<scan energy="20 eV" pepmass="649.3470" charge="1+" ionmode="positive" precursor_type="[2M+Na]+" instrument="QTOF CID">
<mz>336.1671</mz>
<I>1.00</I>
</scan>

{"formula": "C18H23N3O2", "rdbe": "9"}
